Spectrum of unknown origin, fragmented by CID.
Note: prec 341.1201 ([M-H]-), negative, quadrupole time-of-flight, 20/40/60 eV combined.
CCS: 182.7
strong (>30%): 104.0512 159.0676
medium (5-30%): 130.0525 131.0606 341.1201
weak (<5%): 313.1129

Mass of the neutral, [M-H]- basis: 341.1201 + 1.0073 = 342.1274 Da
Formula: C16H18N6OS, +3.2 ppm, RDBE 11 (one of 73 candidates at 10 ppm).
My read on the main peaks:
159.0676 C8H7N4-, loss of C8H10N2OS
104.0512 C7H6N-, loss of C9H11N5OS
Interpreted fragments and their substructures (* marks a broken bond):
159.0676 *Cc1ccc(-n2cnnn2)cc1
The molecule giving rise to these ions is CCC(C)(NC(=O)Cc1ccc(-n2cnnn2)cc1)c1nccs1 (C16H18N6OS).
